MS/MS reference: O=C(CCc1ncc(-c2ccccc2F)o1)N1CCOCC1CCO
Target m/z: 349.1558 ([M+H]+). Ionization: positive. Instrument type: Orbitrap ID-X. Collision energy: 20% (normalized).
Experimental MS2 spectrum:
- high (>30%): 114.0910 / 218.0611 / 331.1448
- mid (5-30%): 86.0598 / 349.1551
- low (<5%): 132.1016 / 176.0506
